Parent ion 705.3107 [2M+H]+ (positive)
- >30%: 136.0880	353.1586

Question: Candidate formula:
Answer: C17H19F3N4O
Question: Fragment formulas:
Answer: 353.1586 C17H20F3N4O+
Question: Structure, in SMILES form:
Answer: CN(Cc1cccc(C(F)(F)F)c1)C(=O)C1NCCc2c1cnn2C
Question: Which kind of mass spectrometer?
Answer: Bruker timsTOF Pro 2
Question: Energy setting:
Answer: 40 eV
Question: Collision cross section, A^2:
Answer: 245.3
